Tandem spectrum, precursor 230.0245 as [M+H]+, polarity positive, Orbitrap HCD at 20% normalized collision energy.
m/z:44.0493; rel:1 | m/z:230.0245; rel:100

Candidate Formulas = C9H9Cl2N3 (-0.6 ppm), C6H12ClNO4S (-1.5 ppm), C5H10ClFN3O2P (-4.8 ppm); 11 CHNOPSFCl formulas within 5 ppm
Formula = C9H9Cl2N3
Precursor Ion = C9H10Cl2N3+
Class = Benzenoids > Benzene and substituted derivatives > Halobenzenes
Smiles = Clc1cccc(Cl)c1NC1=NCCN1
Name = clonidine
